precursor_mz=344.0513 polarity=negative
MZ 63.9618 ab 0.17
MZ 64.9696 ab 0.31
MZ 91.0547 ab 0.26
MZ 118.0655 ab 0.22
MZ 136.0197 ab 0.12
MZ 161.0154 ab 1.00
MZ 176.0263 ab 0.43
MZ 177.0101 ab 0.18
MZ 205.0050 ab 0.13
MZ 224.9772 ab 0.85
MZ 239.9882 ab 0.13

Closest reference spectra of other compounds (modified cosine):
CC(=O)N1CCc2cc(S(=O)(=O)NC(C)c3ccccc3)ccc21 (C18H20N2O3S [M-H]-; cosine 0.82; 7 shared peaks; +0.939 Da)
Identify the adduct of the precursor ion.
[M-H]-
If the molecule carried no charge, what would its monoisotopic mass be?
345.0590
Possible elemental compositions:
C16H12FN3O3S (+0.7 ppm), C10H12ClN7O5 (-0.8 ppm), C18H16ClNO2S (-1.3 ppm), C7H12F5N3O7 (-2.8 ppm); 52 CHNOPSFCl formulas within 5 ppm
MolecularFormula:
C18H16ClNO2S
Fragment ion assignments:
224.9772 C10H6ClO2S-, 161.0154 C10H6Cl-, 64.9696 HO2S-
Functional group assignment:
sulfonamide; benzene ring; aryl chloride
SMILES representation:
O=S(=O)(NCCc1ccccc1)c1ccc(Cl)c2ccccc12
Instrument:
Orbitrap ID-X
Which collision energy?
NCE 60
